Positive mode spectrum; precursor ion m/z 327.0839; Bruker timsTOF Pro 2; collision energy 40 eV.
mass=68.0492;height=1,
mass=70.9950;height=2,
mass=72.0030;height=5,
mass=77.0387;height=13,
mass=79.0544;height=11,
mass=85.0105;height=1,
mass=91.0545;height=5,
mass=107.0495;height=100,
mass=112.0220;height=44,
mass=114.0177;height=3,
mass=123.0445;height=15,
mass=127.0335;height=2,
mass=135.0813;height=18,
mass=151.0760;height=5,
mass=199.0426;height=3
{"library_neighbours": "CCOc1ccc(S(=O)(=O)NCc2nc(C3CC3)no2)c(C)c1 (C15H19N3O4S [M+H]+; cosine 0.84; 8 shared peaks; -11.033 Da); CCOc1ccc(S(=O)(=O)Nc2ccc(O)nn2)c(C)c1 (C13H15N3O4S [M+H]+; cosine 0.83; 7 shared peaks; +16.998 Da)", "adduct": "[M+H]+", "formula": "C14H18N2O3S2", "groups": "sulfonamide; benzene ring; thiazole", "smiles": "CCOc1ccc(S(=O)(=O)NCc2nc(C)cs2)c(C)c1"}
